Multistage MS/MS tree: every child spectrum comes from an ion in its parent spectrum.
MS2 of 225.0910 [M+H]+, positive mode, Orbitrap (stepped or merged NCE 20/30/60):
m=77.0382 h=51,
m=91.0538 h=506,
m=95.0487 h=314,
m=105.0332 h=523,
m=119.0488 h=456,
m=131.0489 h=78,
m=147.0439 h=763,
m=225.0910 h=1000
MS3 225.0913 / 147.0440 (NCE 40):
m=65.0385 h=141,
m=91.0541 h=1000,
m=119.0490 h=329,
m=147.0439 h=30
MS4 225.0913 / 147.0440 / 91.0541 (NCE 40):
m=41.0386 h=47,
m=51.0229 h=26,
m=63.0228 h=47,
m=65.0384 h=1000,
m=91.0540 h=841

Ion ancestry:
C15H13O2+, minus C6H6 gives C9H7O2+, minus C2O2 gives C7H7+
1. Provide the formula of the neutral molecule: C15H12O2
2. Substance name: 4-Hydroxychalcone
3. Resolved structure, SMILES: c1cccc(C(=O)C=Cc2ccc(O)cc2)c1
